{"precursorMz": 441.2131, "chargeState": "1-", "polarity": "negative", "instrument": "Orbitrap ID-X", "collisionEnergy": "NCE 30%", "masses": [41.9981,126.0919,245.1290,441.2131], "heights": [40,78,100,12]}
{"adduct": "[M-H]-", "neutral_mass": "442.2216", "formula": "C23H30N4O5", "fragments": "245.1290 C14H17N2O2-; 126.0919 C7H12NO-; 41.9981 CNO-", "smiles": "CCC1(CC)NC(=O)N(CC(=O)N2CC(C(=O)N3CCCCC3)Oc3ccccc32)C1=O"}
